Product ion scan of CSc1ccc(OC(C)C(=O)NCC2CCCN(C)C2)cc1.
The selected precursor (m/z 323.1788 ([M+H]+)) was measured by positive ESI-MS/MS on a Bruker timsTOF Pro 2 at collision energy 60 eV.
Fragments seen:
over 30%:
96.0815; 98.0972
5 to 30%:
110.0971; 70.0655; 82.0653; 112.1129; 84.0811; 112.0763
up to 5%:
91.0550; 183.1500; 81.0575; 79.0543; 94.0657; 127.1233; 80.0499; 68.0498
